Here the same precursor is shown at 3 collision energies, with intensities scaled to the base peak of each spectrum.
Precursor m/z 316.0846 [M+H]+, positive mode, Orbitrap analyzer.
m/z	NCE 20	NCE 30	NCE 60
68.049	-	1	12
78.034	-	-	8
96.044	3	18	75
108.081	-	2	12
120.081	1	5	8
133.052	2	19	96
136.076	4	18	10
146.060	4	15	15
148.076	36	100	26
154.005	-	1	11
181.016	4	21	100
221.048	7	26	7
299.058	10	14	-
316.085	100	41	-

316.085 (C16H15ClN3O2+) rules the low-energy spectrum, and 181.016 (C8H6ClN2O+) rules the high-energy one.
Suggest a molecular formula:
C16H14ClN3O2
What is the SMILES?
Clc1ccc2oc(N3CC(COc4cccnc4)C3)nc2c1
